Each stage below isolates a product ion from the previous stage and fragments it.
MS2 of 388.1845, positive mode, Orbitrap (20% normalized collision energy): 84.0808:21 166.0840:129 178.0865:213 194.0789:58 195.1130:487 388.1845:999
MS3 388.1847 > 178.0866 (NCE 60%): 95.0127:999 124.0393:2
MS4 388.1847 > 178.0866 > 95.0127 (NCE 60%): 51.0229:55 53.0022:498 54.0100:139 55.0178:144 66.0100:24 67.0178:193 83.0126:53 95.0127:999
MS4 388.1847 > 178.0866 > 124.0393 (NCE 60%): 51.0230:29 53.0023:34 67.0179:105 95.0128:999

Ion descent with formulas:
C18H25F3N3O3+ -(C8H13F3N2O)-> C10H12NO2+ -(C5H9N)-> C5H3O2+
C18H25F3N3O3+ -(C8H13F3N2O)-> C10H12NO2+ -(C4H6)-> C6H6NO2+
Adduct: [M+H]+. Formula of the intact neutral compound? C18H24F3N3O3. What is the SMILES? O=C(NC1CCN(C(=O)c2ccco2)CC1)C1CCCN(CC(F)(F)F)C1.
